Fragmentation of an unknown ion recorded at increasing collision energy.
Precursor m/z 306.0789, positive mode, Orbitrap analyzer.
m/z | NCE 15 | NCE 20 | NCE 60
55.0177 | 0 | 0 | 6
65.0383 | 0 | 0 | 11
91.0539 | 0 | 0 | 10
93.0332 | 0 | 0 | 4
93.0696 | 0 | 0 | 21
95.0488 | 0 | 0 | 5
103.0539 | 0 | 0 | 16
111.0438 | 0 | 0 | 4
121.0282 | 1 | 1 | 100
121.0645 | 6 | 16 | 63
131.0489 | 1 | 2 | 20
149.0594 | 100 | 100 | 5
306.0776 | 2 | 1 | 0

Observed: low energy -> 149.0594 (C9H9O2+) base peak; high energy -> 121.0282 (C7H5O2+) base peak.
{"adduct": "[M+H]+", "fragments": "149.0594 C9H9O2+, 131.0489 C9H7O+, 121.0645 C8H9O+, 121.0282 C7H5O2+, 103.0539 C8H7+, 93.0696 C7H9+, 91.0539 C7H7+, 65.0383 C5H5+", "formula": "C15H15NO4S", "smiles": "CCOc1ccccc1C(=O)Nc1ccsc1C(=O)OC"}
